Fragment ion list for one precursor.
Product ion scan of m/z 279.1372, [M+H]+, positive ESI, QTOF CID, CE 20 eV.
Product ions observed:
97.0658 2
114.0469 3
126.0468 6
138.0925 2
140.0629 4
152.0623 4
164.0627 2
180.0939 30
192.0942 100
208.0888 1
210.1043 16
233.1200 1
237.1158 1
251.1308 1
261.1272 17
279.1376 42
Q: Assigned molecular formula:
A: C12H15FN6O
Q: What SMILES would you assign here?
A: n1nccn1CC1(O)CCCN(c2ncc(F)cn2)C1
Q: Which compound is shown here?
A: 1-(5-fluoropyrimidin-2-yl)-3-[(1H-1,2,3-triazol-1-yl)methyl]piperidin-3-ol
